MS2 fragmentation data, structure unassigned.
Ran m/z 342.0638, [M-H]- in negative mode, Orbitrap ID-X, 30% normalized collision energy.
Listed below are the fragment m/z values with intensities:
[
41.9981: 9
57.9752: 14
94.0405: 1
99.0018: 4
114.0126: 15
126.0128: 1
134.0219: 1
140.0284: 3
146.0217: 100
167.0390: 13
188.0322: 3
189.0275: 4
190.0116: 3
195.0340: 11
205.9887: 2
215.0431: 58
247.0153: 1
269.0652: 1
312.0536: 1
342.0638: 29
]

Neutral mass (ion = [M-H]-): 342.0638 + 1.0073 = 343.0711 Da.
Of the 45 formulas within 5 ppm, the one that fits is C13H12F3N5OS (-1.1 ppm, RDBE 9).
Annotated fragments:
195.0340 C7H7N4OS-, loss of C6H4F3N
167.0390 C6H7N4S-, loss of C7H4F3NO
146.0217 C6H3F3N-, loss of C7H8N4OS
114.0126 C3H4N3S-, loss of C10H7F3N2O
99.0018 C3H3N2S-, loss of C10H8F3N3O
41.9981 CNO-, loss of C12H11F3N4S; cyanate
Fragment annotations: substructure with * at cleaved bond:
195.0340 *C(=O)NC1CN(c2nnc(C)s2)C1
167.0390 *NC1CN(c2nnc(C)s2)C1
146.0217 *c1ccc(C(F)(F)F)nc1
114.0126 *N(*)c1nnc(C)s1
Correct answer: Cc1nnc(N2CC(NC(=O)c3ccc(C(F)(F)F)nc3)C2)s1 with formula C13H12F3N5OS
